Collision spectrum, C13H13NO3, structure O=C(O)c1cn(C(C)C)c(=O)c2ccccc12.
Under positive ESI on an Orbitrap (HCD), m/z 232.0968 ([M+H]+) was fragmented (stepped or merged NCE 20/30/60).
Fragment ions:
+++ (>30%):
190.0497 232.0966
++ (5-30%):
89.0384 116.0494 128.0494 144.0444 146.0600 162.0550 172.0393
+ (<5%):
117.0334 130.0286 134.0600
